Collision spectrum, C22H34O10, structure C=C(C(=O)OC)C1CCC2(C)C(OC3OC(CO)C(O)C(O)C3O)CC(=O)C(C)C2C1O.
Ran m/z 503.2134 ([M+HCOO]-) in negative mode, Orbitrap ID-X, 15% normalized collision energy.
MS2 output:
44.9978:72[CHO2-] 59.0135:15[C2H3O2-] 71.0135:13[C3H3O2-] 89.0241:38[C3H5O3-] 101.0241:10[C4H5O3-] 113.0242:13[C5H5O3-] 119.0349:22[C4H7O4-] 131.0347:5[C5H7O4-] 143.0350:12[C6H7O4-] 149.0452:4[C5H9O5-] 161.0457:17[C6H9O5-] 179.0559:100[C6H11O6-] 225.0618:18 503.2147:44
